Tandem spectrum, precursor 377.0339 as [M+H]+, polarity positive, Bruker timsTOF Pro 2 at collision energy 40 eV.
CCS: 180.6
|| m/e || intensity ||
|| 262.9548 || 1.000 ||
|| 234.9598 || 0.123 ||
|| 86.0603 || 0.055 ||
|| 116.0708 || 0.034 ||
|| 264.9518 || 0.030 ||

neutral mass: 376.0260
precursor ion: C15H13ClF3N2O2S+
fragments: 262.9548 C10H3ClF3OS+; 234.9598 C9H3ClF3S+; 86.0603 C4H8NO+
formula: C15H12ClF3N2O2S
rdbe: 9
groups: amide, benzene ring, thiophene, trifluoromethyl, aryl chloride
smiles: CNC(=O)C1CN(C(=O)c2sc3cc(C(F)(F)F)ccc3c2Cl)C1
